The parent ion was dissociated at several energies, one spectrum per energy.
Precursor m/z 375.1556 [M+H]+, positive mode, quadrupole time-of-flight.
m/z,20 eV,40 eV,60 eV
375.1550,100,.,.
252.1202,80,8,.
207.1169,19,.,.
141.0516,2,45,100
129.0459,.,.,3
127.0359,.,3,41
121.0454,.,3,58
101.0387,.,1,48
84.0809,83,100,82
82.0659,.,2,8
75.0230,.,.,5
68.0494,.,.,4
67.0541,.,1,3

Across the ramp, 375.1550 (C17H25F2N2O3S+) is the base peak at the low end and 141.0516 (C8H7F2+) at the high end.
1. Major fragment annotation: 252.1202 C14H16F2NO+, 141.0516 C8H7F2+, 127.0359 C7H5F2+, 101.0387 C8H5+, 84.0809 C5H10N+
2. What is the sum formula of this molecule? C17H24F2N2O3S
3. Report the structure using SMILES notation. CCS(=O)(=O)N(C)C1CCN(C(=O)CCc2c(F)cccc2F)CC1
